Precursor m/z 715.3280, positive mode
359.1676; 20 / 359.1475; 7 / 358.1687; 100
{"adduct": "[2M+H]+", "formula": "C18H20FN5O2", "rdbe": "11", "instrument": "Bruker timsTOF Pro 2", "collision_energy": "20 eV", "ccs": "245.6"}
